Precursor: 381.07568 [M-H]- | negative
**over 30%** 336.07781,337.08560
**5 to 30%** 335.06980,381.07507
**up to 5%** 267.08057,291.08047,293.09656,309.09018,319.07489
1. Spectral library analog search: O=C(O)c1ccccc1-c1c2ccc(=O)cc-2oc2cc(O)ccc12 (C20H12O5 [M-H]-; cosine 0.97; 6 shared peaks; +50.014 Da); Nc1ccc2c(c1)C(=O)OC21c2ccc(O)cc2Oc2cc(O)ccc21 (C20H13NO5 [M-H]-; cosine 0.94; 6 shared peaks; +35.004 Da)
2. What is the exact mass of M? 382.0841
3. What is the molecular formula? C24H14O5
4. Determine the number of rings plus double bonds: 18
5. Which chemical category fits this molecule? 1-benzopyrans
6. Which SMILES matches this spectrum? O=C1OC2(c3ccc(O)cc3Oc3cc(O)ccc32)c2cccc3cccc1c23
7. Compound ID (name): Resorcinolnaphthalein
8. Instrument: Orbitrap ID-X, MSn scans merged into one pseudo-MS2
9. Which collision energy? stepped or merged NCE 20/30/40/60
